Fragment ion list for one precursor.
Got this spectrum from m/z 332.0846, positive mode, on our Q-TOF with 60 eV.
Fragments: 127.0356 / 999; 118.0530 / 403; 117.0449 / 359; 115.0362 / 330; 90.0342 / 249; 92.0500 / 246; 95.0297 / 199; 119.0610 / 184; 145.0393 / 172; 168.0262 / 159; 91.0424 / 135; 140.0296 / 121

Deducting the [M+H]+ adduct from the precursor gives 332.0846 - 1.0073 = 331.0773 Da.
Taking C16H11F2N3O3 from the 76 candidates at 10 ppm (+1.4 ppm error, RDBE 12).
Going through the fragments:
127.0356 C7H5F2+, loss of C9H7N3O3
118.0530 C7H6N2+, loss of C9H6F2NO3
117.0449 C7H5N2+, loss of C9H7F2NO3
115.0362 C6H5F2+, loss of C10H7N3O3
95.0297 C6H4F+, loss of C10H8FN3O3
Fragment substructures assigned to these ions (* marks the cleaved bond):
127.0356 *C(*)c1cc(F)ccc1F
118.0530 *c1ccc2[nH]ncc2c1
117.0449 *c1ccc2[nH]ncc2c1
115.0362 *c1cc(F)ccc1F
Candidate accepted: O=C(NC(C(=O)O)c1cc(F)ccc1F)c1ccc2[nH]ncc2c1, C16H11F2N3O3.
